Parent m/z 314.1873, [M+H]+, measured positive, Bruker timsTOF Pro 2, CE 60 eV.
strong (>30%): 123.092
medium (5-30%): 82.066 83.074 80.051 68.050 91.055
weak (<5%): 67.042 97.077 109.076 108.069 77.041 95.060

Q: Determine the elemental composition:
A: C18H23N3O2
Q: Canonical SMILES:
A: Cc1n[nH]c(C)c1C(C)C(=O)N1CC(CO)(c2ccccc2)C1
